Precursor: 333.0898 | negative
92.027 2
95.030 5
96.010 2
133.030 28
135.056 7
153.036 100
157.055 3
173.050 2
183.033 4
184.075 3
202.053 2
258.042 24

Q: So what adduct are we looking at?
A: [M-H]-
Q: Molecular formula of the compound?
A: C16H15FN2O5
Q: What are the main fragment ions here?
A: 258.042 C13H8NO5-, 183.033 C11H5NO2-, 153.036 C8H6FO2-, 135.056 C7H7N2O-, 95.030 C6H4F-
Q: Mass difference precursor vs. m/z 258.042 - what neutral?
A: C3H6FN
Q: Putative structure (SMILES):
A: COC(=O)c1ccc(C(=O)N(C2CC2)C2CC(=O)NC2=O)c(F)c1
Q: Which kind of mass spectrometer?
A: Bruker timsTOF Pro 2
Q: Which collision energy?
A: 40 eV
Q: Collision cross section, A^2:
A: 259.7
